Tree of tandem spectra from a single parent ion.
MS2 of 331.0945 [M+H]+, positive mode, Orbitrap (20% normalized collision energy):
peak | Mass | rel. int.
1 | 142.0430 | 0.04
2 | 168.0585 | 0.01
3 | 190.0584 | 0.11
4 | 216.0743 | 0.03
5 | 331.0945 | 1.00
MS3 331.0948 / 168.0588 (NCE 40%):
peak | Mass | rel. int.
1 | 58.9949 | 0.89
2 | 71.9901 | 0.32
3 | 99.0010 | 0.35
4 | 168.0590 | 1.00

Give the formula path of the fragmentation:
C12H14F3N6S+, minus C5H4F3N3 gives C7H10N3S+
Q: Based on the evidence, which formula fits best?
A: C12H13F3N6S
Q: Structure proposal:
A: Cc1nnc(N2CCN(c3cc(C(F)(F)F)ncn3)CC2)s1
